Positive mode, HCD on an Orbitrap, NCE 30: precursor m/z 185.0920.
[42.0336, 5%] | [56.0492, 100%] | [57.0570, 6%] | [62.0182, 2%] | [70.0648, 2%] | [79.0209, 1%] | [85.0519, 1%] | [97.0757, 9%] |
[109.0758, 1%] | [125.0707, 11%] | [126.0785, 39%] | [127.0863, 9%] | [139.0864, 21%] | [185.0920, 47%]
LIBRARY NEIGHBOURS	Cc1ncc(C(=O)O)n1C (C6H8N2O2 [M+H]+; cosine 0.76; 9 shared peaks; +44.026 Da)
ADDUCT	[M+H]+
CANDIDATE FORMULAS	C8H12N2O3 (-0.4 ppm), C6H14F2N2S (+0.8 ppm)
FORMULA	C8H12N2O3
NEUTRAL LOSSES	CH2O2 (formic acid (or H2O + CO)) to 139.0864; C2H4O2 (acetic acid) to 125.0707
GROUPS	carboxylic acid; pyrazole
SMILES	OC(=O)COc1c(C)nn(C)c1C
